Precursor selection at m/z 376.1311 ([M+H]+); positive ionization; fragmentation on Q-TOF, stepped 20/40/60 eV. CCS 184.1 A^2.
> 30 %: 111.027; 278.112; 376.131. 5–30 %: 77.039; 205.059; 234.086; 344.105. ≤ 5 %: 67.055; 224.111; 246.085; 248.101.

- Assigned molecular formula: C16H20F3N3O2S
- What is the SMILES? COC1(c2nc(CC(F)(F)F)no2)CCN(CCc2cccs2)CC1
